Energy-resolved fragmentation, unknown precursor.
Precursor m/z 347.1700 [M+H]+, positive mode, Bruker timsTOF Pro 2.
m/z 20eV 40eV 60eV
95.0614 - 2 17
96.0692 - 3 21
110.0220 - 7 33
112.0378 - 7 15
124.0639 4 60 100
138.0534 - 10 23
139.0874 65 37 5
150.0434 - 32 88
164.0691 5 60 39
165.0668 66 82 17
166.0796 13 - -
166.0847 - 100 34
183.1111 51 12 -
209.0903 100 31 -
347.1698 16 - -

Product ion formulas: 209.0903 C8H12F3N2O+, 183.1111 C7H14F3N2+, 166.0847 C7H11F3N+, 165.0668 C8H9N2O2+, 164.0691 C7H9F3N+, 138.0534 C5H7F3N+, 112.0378 C3H5F3N+, 110.0220 C3H3F3N+
State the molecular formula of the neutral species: C15H21F3N4O2
Identify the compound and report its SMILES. c1(OC)ncc(C)cc1NC(=O)NCC1CCN(CC(F)(F)F)C1
Q: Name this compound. 1-(2-methoxy-5-methylpyridin-3-yl)-3-{[1-(2,2,2-trifluoroethyl)pyrrolidin-3-yl]methyl}urea
